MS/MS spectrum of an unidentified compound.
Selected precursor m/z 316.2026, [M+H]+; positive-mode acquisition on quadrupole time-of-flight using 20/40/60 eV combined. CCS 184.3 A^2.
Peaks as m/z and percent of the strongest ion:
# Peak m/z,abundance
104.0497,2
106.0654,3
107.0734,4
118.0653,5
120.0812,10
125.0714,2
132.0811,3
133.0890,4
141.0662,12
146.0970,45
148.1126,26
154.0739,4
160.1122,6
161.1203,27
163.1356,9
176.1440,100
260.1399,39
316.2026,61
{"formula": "C18H25N3O2", "smiles": "c1(N(C)Cc2cc(=O)n(C)c(=O)n2C)ccc(C(C)(C)C)cc1", "name": "6-{[(4-tert-butylphenyl)(methyl)amino]methyl}-1,3-dimethyl-1,2,3,4-tetrahydropyrimidine-2,4-dione"}
